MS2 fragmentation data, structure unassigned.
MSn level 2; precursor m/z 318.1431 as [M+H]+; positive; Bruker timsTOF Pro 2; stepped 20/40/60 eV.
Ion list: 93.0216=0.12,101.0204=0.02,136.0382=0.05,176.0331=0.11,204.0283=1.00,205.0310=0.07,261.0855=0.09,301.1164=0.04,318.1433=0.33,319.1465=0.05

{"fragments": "301.1164 C14H16F3N2O2+; 261.0855 C11H12F3N2O2+; 204.0283 C8H5F3NO2+; 176.0331 C7H5F3NO+; 136.0382 C7H6NO2+", "formula": "C14H18F3N3O2", "rdbe": "6", "name": "3,5-dimethyl-1-[6-(2,2,2-trifluoroethoxy)pyridine-3-carbonyl]piperazine", "smiles": "CC1CN(C(=O)c2ccc(OCC(F)(F)F)nc2)CC(C)N1"}
